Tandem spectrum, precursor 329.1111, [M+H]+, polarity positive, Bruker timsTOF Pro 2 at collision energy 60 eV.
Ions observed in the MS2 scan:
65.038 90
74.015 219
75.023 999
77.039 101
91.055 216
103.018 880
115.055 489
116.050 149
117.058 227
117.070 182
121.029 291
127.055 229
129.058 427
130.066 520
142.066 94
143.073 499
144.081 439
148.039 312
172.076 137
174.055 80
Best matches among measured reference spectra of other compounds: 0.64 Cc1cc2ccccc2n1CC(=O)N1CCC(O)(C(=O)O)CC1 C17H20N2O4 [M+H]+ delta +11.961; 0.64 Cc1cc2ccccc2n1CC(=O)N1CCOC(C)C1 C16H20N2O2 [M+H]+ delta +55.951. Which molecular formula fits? C15H15F3N2O3. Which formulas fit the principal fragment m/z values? 130.066 C9H8N+; 103.018 C7H3O+; 75.023 C6H3+. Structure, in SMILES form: O=C(COC(=O)c1ccc(N2CC=CC2)cc1)NCC(F)(F)F.
